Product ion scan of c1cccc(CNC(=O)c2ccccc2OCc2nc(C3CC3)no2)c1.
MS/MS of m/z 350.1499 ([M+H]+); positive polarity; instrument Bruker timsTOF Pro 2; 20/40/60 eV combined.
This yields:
91.0543 100 C7H7+
243.0769 97 C13H11N2O3+
95.0605 84 C5H7N2+
132.0449 71 C8H6NO+
350.1501 52 C20H20N3O3+
215.0822 39 C12H11N2O2+
121.0288 17 C7H5O2+
120.0207 12
160.0394 10 C9H6NO2+
102.0339 10 C7H4N+
104.0497 9 C7H6N+
68.0494 8
77.0387 7 C6H5+
240.1023 6 C15H14NO2+
